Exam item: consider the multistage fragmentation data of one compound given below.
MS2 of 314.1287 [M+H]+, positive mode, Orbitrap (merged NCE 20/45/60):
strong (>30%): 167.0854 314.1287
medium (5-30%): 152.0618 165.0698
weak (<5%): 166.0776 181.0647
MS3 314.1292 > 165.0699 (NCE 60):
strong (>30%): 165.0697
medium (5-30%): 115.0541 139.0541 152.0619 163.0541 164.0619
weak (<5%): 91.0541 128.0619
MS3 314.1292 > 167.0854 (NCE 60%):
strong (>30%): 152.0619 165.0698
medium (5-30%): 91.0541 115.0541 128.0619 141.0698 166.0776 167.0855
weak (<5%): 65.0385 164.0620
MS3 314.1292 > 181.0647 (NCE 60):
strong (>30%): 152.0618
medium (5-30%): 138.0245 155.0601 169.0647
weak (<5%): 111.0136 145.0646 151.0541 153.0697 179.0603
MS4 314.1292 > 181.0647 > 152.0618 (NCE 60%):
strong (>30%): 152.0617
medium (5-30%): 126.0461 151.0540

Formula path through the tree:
C20H16N3O+ -(C7H7N3O)-> C13H9+
C20H16N3O+ -(C7H5N3O)-> C13H11+
C20H16N3O+ -(C7H7N3)-> C13H9O+ -(CHO)-> C12H8+
Question: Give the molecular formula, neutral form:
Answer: C20H15N3O
Question: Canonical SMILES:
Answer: O=C(Cn1nnc2ccccc21)c1ccc(-c2ccccc2)cc1
